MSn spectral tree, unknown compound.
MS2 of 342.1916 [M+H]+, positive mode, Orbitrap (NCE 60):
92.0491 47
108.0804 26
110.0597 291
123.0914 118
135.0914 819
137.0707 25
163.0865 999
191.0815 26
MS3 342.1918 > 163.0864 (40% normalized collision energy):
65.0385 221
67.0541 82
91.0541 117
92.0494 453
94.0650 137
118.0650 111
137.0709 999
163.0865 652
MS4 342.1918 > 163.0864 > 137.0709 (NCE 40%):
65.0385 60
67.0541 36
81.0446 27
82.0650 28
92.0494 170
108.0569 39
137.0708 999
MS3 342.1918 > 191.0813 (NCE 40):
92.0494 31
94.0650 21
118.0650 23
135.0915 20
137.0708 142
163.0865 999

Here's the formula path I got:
C18H24N5O2+ -(C9H13N3O)-> C9H11N2O+ -(C2H2)-> C7H9N2O+
C18H24N5O2+ -(C8H13N3)-> C10H11N2O2+
formula	C18H23N5O2
smiles	C(NC(=O)C(C)n1nc2c(cc1=O)CCC2)c1cccnc1N(C)C
